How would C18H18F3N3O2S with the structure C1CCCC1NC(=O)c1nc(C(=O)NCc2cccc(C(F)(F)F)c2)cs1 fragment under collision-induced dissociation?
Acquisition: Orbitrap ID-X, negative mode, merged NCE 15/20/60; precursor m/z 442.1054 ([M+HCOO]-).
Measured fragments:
peak_mz: 44.9977 50.0031 65.9979 83.9907 285.0307 396.0992
RA: 0.20 0.32 0.03 0.43 1.00 0.57
ann: - [C3N-] - - - [C18H17F3N3O2S-]
